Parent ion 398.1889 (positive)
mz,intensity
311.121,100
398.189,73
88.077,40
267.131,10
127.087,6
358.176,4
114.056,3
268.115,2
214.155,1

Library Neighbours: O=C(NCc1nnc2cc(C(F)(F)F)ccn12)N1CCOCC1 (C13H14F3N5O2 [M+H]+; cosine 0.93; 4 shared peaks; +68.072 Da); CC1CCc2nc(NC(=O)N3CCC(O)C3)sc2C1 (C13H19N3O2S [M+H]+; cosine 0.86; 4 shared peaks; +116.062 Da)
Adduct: [M+H]+
Formula: C19H25F2N3O4
Precursor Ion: C19H26F2N3O4+
Rdbe: 8
Name: N-(1-{2-[4-(difluoromethoxy)phenyl]acetyl}piperidin-4-yl)morpholine-4-carboxamide
Smiles: N1(C(=O)Cc2ccc(OC(F)F)cc2)CCC(NC(=O)N2CCOCC2)CC1
Instrument: Bruker timsTOF Pro 2
Collision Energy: 20 eV
Ccs: 195.0
